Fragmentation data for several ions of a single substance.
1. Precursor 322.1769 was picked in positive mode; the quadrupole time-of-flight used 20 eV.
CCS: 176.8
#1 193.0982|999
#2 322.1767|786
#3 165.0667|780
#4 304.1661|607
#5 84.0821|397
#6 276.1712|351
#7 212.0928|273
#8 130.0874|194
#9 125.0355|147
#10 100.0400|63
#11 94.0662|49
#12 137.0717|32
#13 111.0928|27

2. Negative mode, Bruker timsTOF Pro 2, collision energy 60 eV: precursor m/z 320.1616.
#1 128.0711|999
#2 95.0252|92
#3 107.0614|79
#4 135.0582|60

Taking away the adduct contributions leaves 321.1696 from 322.1769 as [M+H]+; 321.1689 from 320.1616 as [M-H]-.
Question: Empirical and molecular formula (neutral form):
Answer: C16H23N3O4
Question: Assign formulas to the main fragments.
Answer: from the [M-H]- precursor, 135.0582 C7H7N2O-; 128.0711 C6H10NO2-; 107.0614 C6H7N2-; 95.0252 C4H3N2O-
Question: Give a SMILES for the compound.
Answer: O=C(O)C1CCCCN1C(=O)CCc1nc(C2CCCC2)no1
